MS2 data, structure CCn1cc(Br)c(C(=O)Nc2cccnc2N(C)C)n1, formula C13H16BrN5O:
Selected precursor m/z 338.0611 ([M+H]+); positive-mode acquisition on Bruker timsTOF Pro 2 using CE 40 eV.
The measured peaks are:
- + (0-5%): 136.087,146.072,146.956,158.956,186.987
- ++ (5-30%): 305.028
- +++ (30-100%): 172.935,200.966
CCS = 173.1
